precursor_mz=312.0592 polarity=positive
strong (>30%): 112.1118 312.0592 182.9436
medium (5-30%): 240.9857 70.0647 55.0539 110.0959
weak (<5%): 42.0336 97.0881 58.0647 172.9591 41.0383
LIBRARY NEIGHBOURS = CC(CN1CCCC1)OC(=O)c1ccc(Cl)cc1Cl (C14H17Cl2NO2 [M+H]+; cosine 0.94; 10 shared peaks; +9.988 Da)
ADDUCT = [M+H]+
FORMULA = C14H18BrNO2
PRECURSOR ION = C14H19BrNO2+
FRAGMENTS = 240.9857 C10H10BrO2+; 182.9436 C7H4BrO+; 112.1118 C7H14N+
DIAGNOSTIC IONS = 70.0647 = pyrrolinium (proline/pyrrolidine immonium)
SMILES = CC(CN1CCCC1)OC(=O)c1ccc(Br)cc1
NAME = 1-methyl-2-(1-pyrrolidinyl)ethyl 4-bromobenzoate
INSTRUMENT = Orbitrap ID-X
COLLISION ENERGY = stepped or merged NCE 20/30/60
